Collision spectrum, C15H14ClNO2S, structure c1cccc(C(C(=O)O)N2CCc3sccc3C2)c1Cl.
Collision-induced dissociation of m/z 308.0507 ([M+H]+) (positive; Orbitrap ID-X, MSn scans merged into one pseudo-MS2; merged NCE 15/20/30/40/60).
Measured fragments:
51.0229 185
77.0385 369
95.0491 675
113.0152 591
125.0152 450
141.0101 546
152.0260 612
169.0051 863
170.0367 182
198.0317 999
308.0501 865
